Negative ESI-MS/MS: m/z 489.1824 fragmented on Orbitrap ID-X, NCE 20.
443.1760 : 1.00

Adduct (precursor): [M+HCOO]-. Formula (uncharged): C22H28N4O4S. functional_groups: lactam, sulfonamide, benzene ring, pyrazole. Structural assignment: CCc1nn2c(c1-c1ccc(C)c(S(=O)(=O)N3CCCCCC3)c1)NC(=O)CCC2=O. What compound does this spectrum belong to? 3-[3-(AZEPANE-1-SULFONYL)-4-METHYLPHENYL]-2-ETHYL-4H,5H,6H,7H,8H-PYRAZOLO[1,5-A][1,3]DIAZEPINE-5,8-DIONE.
